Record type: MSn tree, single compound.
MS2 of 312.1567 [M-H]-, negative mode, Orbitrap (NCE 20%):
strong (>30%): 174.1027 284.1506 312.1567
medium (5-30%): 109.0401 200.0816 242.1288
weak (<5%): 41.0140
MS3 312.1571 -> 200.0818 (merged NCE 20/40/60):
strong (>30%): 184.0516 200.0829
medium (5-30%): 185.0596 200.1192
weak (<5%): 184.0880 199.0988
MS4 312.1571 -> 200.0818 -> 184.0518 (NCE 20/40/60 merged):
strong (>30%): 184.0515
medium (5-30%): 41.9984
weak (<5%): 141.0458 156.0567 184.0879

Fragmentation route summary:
C15H18N7O- -(C4H8N4)-> C11H10N3O- -(CH4)-> C10H6N3O-
Elemental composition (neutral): C15H19N7O. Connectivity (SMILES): CC(C)c1nc2ccc(NC(=O)CCCn3cnnn3)cc2[nH]1.
